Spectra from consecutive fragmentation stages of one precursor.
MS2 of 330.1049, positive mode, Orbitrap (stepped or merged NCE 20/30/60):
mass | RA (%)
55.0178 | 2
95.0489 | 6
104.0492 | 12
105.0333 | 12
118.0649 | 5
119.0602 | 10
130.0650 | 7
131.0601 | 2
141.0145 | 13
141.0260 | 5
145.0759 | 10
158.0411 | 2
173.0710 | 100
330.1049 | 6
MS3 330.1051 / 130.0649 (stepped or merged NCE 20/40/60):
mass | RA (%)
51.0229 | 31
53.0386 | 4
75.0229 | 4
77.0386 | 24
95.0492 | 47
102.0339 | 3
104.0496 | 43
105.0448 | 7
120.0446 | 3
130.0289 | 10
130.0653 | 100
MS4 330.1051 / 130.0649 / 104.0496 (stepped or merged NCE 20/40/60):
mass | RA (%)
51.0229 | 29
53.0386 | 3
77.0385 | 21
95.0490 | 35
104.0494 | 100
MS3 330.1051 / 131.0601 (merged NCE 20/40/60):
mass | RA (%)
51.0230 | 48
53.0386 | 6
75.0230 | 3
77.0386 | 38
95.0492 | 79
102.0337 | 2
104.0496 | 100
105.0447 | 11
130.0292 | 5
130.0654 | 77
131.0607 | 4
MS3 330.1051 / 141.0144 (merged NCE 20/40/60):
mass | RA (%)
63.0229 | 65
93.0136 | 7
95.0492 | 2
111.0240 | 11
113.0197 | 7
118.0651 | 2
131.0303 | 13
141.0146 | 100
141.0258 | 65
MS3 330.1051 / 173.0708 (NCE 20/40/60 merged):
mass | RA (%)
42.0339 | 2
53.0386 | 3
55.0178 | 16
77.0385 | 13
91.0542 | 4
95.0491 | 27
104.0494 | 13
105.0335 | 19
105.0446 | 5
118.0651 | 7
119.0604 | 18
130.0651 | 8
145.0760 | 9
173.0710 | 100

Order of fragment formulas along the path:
C17H14F2N3O2+, minus C9H7F2NO2 gives C8H7N2+
C17H14F2N3O2+, minus C10H11N3O gives C7H3F2O+
C17H14F2N3O2+, minus C7H5F2NO gives C10H9N2O+
Ion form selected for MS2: [M+H]+. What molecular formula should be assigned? C17H13F2N3O2. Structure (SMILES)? O=C(NCCc1nnc(-c2ccccc2)o1)c1ccc(F)c(F)c1.
